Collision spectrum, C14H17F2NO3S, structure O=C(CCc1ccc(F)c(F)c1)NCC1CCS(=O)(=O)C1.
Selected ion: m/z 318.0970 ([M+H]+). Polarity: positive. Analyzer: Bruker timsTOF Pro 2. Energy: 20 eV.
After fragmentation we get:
strong (>30%): 141.052 150.059 318.098 169.047
medium (5-30%): 133.032 127.036
weak (<5%): 300.087
